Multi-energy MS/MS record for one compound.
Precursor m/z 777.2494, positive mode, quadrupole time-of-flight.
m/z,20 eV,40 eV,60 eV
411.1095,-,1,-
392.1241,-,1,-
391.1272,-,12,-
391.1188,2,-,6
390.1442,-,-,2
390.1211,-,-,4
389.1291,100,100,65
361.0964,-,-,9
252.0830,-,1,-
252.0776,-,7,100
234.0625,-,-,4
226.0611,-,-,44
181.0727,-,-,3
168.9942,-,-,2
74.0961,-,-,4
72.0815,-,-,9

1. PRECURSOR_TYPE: [2M+H]+
2. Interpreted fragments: 252.0776 C14H10N3O2+
3. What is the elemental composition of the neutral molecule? C18H20N4O4S
4. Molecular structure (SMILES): CCN(CC)S(=O)(=O)c1cccc(C(=O)Nc2ccc3[nH]c(=O)[nH]c3c2)c1
